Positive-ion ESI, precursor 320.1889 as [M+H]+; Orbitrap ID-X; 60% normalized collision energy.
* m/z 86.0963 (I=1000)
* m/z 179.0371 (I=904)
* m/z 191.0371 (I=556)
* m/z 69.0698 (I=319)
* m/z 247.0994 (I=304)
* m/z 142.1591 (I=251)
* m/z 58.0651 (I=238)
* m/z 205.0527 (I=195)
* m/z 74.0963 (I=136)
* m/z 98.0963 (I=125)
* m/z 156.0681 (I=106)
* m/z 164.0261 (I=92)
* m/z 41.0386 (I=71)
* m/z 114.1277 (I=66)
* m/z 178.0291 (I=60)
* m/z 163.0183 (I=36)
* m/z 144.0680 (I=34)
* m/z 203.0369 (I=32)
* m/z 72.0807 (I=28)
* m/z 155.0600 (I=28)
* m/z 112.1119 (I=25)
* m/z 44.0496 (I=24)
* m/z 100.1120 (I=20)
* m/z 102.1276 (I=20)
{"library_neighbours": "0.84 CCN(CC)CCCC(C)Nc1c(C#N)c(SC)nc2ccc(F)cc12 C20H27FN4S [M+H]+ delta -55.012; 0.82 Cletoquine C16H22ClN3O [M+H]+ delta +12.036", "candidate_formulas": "C18H26ClN3 (+0.3 ppm), C16H22FN5O (+2.5 ppm), C14H27FN3O2P (-2.7 ppm), C15H27ClFN3O (-3.3 ppm); 10 CHNOPSFCl formulas within 5 ppm", "formula": "C18H26ClN3", "fragments": "247.0994 C14H16ClN2+, 191.0371 C10H8ClN2+, 179.0371 C9H8ClN2+, 86.0963 C5H12N+, 69.0698 C5H9+", "class": "Quinolines and derivatives / Aminoquinolines and derivatives", "groups": "tertiary amine, benzene ring, pyridine, aryl chloride", "name": "Chloroquine", "smiles": "CCN(CC)CCCC(C)Nc1ccnc2cc(Cl)ccc12"}
